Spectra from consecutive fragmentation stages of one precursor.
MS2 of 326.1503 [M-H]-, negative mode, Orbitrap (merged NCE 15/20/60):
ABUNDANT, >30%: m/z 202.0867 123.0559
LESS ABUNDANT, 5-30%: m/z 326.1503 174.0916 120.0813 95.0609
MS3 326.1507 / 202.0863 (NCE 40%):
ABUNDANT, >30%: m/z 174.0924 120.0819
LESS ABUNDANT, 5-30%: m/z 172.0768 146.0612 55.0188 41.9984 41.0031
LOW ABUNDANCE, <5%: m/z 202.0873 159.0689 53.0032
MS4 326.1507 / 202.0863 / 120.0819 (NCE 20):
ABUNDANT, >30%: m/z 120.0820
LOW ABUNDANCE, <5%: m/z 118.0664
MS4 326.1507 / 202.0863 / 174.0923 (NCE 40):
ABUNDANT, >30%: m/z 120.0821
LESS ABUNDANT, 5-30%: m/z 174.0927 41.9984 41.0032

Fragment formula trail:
C18H20N3O3-, minus C6H8N2O gives C12H12NO2-, minus C4H2O2 gives C8H10N-
C18H20N3O3-, minus C6H8N2O gives C12H12NO2-, minus CO gives C11H12NO-
{"formula": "C18H21N3O3", "smiles": "N(NC(=O)CCC(=O)Nc1ccc(C)c(C)c1)=C(C)c1ccco1"}
